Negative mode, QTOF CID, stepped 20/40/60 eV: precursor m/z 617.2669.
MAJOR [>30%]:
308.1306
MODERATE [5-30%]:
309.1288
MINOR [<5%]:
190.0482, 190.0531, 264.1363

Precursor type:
[2M-H]-
Composition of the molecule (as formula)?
C19H19NO3
Proposed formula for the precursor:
C38H37N2O6-
MS2 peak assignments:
308.1306 C19H18NO3-
SMILES:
O=C(O)CCc1ccc(NC(=O)C2(c3ccccc3)CC2)cc1
